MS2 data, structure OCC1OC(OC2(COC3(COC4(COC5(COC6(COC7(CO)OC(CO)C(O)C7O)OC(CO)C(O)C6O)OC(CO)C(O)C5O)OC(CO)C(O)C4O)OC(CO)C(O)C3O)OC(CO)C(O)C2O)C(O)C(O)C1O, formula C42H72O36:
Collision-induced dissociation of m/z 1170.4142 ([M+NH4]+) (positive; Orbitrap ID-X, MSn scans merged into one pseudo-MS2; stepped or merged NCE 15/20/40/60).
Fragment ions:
- Abundant (above 30% of base peak): 325.1129 [C12H21O10+]
- Less abundant (5-30%): 57.0334 [C3H5O+] 69.0334 [C4H5O+] 85.0282 [C4H5O2+] 97.0284 [C5H5O2+] 127.0389 [C6H7O3+] 145.0493 [C6H9O4+] 163.0601 [C6H11O5+] 271.0809 289.0921 [C12H17O8+]
- Low abundance (below 5%): 55.0178 [C3H3O+] 99.0439 [C5H7O2+] 101.0233 [C4H5O3+]
